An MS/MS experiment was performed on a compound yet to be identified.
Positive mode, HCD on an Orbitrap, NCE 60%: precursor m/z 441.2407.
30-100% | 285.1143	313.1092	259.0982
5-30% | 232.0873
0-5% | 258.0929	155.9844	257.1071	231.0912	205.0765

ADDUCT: [M+H]+
FORMULA: C26H28N6O
NAME: nemiralisib
SMILES: CC(C)N1CCN(Cc2cnc(-c3cc(-c4cccc5[nH]ccc45)cc4[nH]ncc34)o2)CC1
